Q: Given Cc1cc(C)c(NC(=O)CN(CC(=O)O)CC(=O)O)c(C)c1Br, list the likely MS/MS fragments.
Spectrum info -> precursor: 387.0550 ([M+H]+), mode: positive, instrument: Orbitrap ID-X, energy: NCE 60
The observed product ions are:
LARGE [> 30 %]: 88.039 [C3H6NO2+], 226.022 [C10H13BrN+], 60.044 [C2H6NO+]
MEDIUM [5–30 %]: 42.034 [C2H4N+], 147.104 [C10H13N+], 175.099 [C11H13NO+], 196.996 [C9H10Br+], 214.022 [C9H13BrN+], 160.075 [C10H10NO+]
SMALL [≤ 5 %]: 212.007 [C9H11BrN+], 146.045 [C5H8NO4+], 118.078 [C9H10+]
